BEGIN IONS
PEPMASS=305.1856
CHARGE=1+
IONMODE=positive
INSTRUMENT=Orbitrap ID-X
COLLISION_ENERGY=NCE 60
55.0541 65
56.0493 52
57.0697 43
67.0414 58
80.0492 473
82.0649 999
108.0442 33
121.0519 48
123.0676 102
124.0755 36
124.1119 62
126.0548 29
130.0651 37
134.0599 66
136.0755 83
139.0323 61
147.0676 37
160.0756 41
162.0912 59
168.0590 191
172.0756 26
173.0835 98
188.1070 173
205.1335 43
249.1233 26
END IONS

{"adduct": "[M+H]+", "formula": "C17H24N2O3", "smiles": "COc1ccccc1N1CC2CC1CN2C(=O)OC(C)(C)C"}
